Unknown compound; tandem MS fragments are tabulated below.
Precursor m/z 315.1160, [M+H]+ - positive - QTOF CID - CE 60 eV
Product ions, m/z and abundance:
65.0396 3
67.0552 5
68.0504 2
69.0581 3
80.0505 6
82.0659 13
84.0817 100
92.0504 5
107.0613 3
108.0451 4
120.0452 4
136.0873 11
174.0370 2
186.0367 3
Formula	C14H16F2N2O4
Smiles	O=C(COC1CCNCC1)Nc1ccc2c(c1)OC(F)(F)O2
